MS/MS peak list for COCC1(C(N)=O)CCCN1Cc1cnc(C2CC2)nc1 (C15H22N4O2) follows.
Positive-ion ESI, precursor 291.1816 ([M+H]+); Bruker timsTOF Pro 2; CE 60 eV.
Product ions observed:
+++ (30-100%):
77.0390 [C6H5+] 79.0546 [C6H7+] 106.0658 [C7H8N+] 133.0766 [C8H9N2+]
++ (5-30%):
78.0345 [C5H4N+] 80.0503 [C5H6N+] 114.0920 [C6H12NO+] 131.0612 [C8H7N2+] 132.0692 [C8H8N2+]
+ (0-5%):
104.0502 [C7H6N+] 105.0574 [C7H7N+] 118.0535 [C7H6N2+]
